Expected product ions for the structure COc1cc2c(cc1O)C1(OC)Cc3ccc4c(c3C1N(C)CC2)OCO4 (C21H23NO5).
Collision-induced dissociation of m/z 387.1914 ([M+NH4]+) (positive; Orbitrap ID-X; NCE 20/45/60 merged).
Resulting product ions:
m/z=95.0854, I=67
m/z=96.0807, I=152
m/z=118.0650, I=52
m/z=124.0757, I=129
m/z=132.0445, I=76
m/z=132.0809, I=214
m/z=142.0653, I=101
m/z=160.0759, I=832
m/z=172.0761, I=54
m/z=184.0973, I=285
m/z=187.0871, I=83
m/z=201.1026, I=248
m/z=207.1215, I=50
m/z=327.1706, I=104
m/z=369.1809, I=696
m/z=387.1919, I=999
